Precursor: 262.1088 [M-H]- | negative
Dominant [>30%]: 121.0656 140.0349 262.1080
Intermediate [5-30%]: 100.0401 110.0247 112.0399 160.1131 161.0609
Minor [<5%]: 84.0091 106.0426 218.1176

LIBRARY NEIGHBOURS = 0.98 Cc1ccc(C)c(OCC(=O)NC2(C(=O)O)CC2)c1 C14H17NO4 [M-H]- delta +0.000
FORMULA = C14H17NO4
FRAGMENTS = 161.0609 C10H9O2-, 160.1131 C11H14N-, 140.0349 C6H6NO3-, 121.0656 C8H9O-, 112.0399 C5H6NO2-, 110.0247 C5H4NO2-, 100.0401 C4H6NO2-, 84.0091 C3H2NO2-
SMILES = CCc1ccccc1OCC(=O)NC1(C(=O)O)CC1
NAME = 1-[2-(2-ethylphenoxy)acetamido]cyclopropane-1-carboxylic acid
INSTRUMENT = Bruker timsTOF Pro 2
COLLISION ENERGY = 20 eV
CCS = 166.2
